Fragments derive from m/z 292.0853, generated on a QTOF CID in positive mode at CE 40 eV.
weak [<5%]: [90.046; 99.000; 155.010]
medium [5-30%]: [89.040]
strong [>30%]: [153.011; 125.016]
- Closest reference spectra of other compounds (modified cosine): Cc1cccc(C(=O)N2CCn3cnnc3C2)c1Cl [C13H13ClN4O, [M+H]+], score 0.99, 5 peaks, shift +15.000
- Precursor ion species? [M+H]+
- State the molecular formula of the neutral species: C14H14ClN3O2
- Assigned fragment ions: 153.011 C8H6ClO+, 125.016 C7H6Cl+, 90.046 C7H6+, 89.040 C7H5+
- List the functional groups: amide, benzene ring, aryl chloride
- SMILES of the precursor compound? Cc1cc(Cl)cc(C(=O)NCc2nnc(C3CC3)o2)c1
